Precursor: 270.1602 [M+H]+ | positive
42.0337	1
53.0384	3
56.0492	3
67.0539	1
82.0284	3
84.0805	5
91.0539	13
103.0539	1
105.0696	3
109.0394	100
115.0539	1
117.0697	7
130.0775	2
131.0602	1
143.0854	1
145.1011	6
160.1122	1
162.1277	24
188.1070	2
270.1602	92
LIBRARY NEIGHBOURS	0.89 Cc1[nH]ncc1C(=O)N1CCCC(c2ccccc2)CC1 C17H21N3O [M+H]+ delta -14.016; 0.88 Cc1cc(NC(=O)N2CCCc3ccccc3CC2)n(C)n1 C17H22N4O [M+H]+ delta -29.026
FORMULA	C16H19N3O
DIAGNOSTIC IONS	91.0539 = benzyl/tropylium; 84.0805 = tetrahydropyridinium (piperidine type)
RDBE	9
GROUPS	amide, benzene ring, piperidine, pyrazole
SMILES	Cc1[nH]ncc1C(=O)N1CCC(c2ccccc2)CC1
INSTRUMENT	Orbitrap ID-X
COLLISION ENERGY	merged NCE 20/30/45/60
